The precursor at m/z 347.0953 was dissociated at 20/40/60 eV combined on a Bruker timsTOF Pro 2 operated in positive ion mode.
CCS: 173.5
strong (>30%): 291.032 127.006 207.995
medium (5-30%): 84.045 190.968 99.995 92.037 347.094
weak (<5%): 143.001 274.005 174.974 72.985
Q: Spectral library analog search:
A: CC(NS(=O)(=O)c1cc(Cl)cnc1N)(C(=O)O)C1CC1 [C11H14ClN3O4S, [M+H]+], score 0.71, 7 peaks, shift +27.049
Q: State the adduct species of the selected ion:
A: [M+H]+
Q: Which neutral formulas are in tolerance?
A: C15H19FO6S (-1.8 ppm), C10H13F2N8O2P (+3.8 ppm), C13H19ClN4O3S (+4.0 ppm); 105 CHNOPSFCl formulas within 10 ppm
Q: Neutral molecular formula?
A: C13H19ClN4O3S
Q: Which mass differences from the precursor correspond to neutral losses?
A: C4H8 (butene) to 291.032
Q: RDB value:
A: 6
Q: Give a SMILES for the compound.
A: CC(C)(C)N1CC(NS(=O)(=O)c2cc(Cl)cnc2N)CC1=O
Q: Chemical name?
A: 2-amino-N-(1-tert-butyl-5-oxopyrrolidin-3-yl)-5-chloropyridine-3-sulfonamide
